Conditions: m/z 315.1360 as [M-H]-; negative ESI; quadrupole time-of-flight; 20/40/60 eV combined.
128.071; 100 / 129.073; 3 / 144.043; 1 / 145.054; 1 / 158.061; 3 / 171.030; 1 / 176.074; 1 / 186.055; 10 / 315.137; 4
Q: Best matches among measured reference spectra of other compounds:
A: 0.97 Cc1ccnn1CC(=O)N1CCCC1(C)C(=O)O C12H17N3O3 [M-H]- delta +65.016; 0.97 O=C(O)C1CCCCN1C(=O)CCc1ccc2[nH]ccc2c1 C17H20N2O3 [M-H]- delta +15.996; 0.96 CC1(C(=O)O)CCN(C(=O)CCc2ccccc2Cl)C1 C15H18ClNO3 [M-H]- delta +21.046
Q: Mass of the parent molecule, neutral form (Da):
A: 316.1423
Q: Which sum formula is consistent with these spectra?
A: C17H20N2O4
Q: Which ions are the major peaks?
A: 186.055 C11H8NO2-, 158.061 C10H8NO-, 128.071 C6H10NO2-
Q: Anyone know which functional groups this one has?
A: carboxylic acid, amide, methoxy, benzene ring, indole, piperidine
Q: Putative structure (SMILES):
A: COc1ccc2[nH]cc(CC(=O)N3CCCCC3C(=O)O)c2c1
